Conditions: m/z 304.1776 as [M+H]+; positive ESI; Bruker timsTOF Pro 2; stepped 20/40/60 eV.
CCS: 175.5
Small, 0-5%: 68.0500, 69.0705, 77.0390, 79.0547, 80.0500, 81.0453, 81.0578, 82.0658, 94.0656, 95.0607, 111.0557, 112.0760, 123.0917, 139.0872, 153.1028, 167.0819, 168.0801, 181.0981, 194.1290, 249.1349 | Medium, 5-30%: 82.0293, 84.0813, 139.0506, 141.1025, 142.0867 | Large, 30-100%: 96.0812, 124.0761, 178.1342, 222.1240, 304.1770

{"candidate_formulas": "C7H23ClFN9O (+1.7 ppm), C15H21N5O2 (+2.6 ppm), C10H22ClN9 (+5.5 ppm); 14 CHNOPSFCl formulas within 10 ppm", "formula": "C15H21N5O2", "fragments": "222.1240 C11H16N3O2+, 178.1342 C10H16N3+, 96.0812 C6H10N+", "smiles": "Cc1cnn(CC2CCCN2CC(=O)Nc2cc(C)no2)c1"}
